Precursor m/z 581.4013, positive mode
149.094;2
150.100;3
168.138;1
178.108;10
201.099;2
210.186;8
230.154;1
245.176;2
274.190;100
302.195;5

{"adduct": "[2M+Na]+", "formula": "C14H25N5O", "fragments": "302.195 C14H25N5NaO+, 210.186 C13H24NO+, 178.108 C8H12N5+", "name": "2,2,3,3-tetramethyl-N-(propan-2-yl)-N-[2-(2H-1,2,3,4-tetrazol-5-yl)ethyl]cyclopropane-1-carboxamide", "smiles": "CC(C)N(CCc1nn[nH]n1)C(=O)C1C(C)(C)C1(C)C", "instrument": "Bruker timsTOF Pro 2", "collision_energy": "60 eV", "ccs": "243.6"}
